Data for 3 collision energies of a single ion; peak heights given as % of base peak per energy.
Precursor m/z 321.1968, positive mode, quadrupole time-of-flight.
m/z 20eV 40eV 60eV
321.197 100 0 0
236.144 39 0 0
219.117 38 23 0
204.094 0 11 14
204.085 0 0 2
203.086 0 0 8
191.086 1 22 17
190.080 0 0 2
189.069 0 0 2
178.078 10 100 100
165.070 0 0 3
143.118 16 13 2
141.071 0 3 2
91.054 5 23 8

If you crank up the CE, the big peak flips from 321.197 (C21H25N2O+) to 178.078 (C14H10+).
What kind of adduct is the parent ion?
[M+H]+
Annotate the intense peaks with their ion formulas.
236.144 C17H18N+, 219.117 C17H15+, 204.094 C16H12+, 191.086 C15H11+, 178.078 C14H10+, 143.118 C7H15N2O+, 91.054 C7H7+
Based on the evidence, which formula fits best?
C21H24N2O
SMILES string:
CCCNC(=O)NCC1CC2c3ccccc3C1c1ccccc12
